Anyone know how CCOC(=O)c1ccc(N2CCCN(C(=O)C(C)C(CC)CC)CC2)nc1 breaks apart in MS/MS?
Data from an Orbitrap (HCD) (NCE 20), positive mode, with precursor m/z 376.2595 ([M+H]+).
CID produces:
1) 57.0699/47
2) 99.1168/5
3) 250.1551/92
4) 330.2177/6
5) 376.2592/100
